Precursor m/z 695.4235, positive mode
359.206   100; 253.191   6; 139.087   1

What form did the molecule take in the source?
[2M+Na]+
Candidate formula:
C17H28N4O3
Which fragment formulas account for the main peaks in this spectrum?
359.206 C17H28N4NaO3+, 253.191 C14H25N2O2+
Contained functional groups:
amide; methoxy; tertiary amine; pyrrolidine
Assigned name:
N-cyclohexyl-2-[(2R,4R)-4-methoxy-2-(5-methyl-1,3,4-oxadiazol-2-yl)pyrrolidin-1-yl]-N-methylacetamide
Give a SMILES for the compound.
COC1CC(c2nnc(C)o2)N(CC(=O)N(C)C2CCCCC2)C1
MS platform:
Bruker timsTOF Pro 2
CE:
stepped 20/40/60 eV
Collision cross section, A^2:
252.2
